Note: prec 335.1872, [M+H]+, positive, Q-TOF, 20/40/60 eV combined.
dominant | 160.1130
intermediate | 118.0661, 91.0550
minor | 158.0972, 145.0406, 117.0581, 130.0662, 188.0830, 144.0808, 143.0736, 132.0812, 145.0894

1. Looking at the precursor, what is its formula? C20H23N4O+
2. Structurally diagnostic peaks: 91.0550 = benzyl/tropylium
3. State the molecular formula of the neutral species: C20H22N4O
4. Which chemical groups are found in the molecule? amide, aniline nitrogen, benzene ring, pyridine, pyrrolidine, imidazole
5. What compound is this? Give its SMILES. CN(Cc1ccccc1N1CCCC1)C(=O)c1cn2ccccc2n1
